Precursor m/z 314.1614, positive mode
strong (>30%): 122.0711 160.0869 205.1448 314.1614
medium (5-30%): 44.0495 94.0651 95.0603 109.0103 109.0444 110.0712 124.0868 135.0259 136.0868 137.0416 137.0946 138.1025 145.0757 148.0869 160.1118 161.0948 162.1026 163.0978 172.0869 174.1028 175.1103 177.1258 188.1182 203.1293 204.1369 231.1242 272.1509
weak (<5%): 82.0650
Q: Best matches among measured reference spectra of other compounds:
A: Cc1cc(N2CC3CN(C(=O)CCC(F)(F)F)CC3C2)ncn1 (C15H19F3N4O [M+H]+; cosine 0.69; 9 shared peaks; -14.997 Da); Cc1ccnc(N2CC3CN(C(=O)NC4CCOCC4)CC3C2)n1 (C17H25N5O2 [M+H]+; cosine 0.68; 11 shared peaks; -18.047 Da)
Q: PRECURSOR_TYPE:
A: [M+H]+
Q: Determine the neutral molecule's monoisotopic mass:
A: 313.1539
Q: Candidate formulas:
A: C16H19N5O2 (+0.8 ppm), C13H28FNO2S2 (-1.4 ppm), C11H20ClN9 (+3.5 ppm), C14H24N3O3P (-4.5 ppm); 12 CHNOPSFCl formulas within 5 ppm
Q: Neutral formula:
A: C16H19N5O2
Q: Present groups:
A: amide; pyrrolidine
Q: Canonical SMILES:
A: Cc1ccc(N2CC3CN(C(=O)c4cc(C)on4)CC3C2)nn1
Q: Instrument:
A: Orbitrap ID-X
Q: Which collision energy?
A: NCE 45
